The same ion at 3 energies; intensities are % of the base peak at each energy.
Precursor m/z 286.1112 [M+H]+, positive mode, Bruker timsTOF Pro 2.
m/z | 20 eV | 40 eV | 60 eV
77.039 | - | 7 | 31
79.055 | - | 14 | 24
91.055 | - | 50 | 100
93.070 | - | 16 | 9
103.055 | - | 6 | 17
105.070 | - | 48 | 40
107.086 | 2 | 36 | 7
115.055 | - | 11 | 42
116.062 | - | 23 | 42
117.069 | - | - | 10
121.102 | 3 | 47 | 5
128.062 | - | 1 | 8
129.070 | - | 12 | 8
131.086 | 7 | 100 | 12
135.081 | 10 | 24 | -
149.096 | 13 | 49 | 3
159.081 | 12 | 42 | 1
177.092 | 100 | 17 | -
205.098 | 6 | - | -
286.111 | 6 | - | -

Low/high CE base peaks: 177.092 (C11H13O2+) / 91.055 (C7H7+).
fragments: 177.092 C11H13O2+, 159.081 C11H11O+, 149.096 C10H13O+, 135.081 C9H11O+, 131.086 C10H11+, 129.070 C10H9+, 121.102 C9H13+, 116.062 C9H8+
formula: C13H19NO4S
smiles: Cc1cc(C)c(S(=O)(=O)N(C)C)c(C)c1CC(=O)O
